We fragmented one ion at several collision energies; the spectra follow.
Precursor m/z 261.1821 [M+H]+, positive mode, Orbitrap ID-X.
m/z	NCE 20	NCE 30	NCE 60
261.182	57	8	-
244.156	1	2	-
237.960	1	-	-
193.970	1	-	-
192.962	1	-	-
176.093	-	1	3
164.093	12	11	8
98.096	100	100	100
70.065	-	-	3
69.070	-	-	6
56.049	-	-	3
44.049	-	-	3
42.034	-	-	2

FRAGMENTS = 164.093 C7H10N5+; 98.096 C6H12N+
FORMULA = C13H20N6
SMILES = CN(CC1CCNCC1)c1ncnc2c1cnn2C
